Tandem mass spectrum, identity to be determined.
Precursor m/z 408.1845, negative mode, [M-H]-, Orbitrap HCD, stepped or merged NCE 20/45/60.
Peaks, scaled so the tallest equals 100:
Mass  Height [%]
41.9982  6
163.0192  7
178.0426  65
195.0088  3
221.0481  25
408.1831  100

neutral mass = 409.1921
precursor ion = C24H27ClN3O-
fragments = 221.0481 C11H10ClN2O-, 178.0426 C10H9ClN-, 41.9982 CNO-
diagnostic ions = 41.9982 = cyanate
formula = C24H28ClN3O
rdbe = 12
class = Piperidines / Phenylpiperidines
groups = amide, aniline nitrogen, benzene ring, indole, piperidine, aryl chloride
smiles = N(CCc1ccc(N2CCCCC2)cc1)C(=O)c1[nH]c2ccc(Cl)cc2c1CC
